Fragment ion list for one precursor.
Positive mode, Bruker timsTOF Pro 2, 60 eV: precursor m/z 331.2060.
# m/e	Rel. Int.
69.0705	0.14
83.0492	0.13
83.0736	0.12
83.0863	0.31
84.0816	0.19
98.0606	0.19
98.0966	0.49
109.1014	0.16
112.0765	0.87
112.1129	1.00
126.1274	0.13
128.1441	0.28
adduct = [M+H]+
neutral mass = 330.1977
precursor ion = C16H31N2O3S+
fragments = 128.1441 C8H18N+, 112.1129 C7H14N+, 112.0765 C6H10NO+, 109.1014 C8H13+, 98.0966 C6H12N+, 98.0606 C5H8NO+, 84.0816 C5H10N+, 83.0863 C6H11+
diagnostic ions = 84.0816 = tetrahydropyridinium (piperidine type)
formula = C16H30N2O3S
rdbe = 3
groups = urea, piperidine
smiles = C1CCC1CS(=O)(=O)CCNC(=O)N1CCC(C(C)C)CC1
name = N-(2-cyclobutylmethanesulfonylethyl)-4-(propan-2-yl)piperidine-1-carboxamide
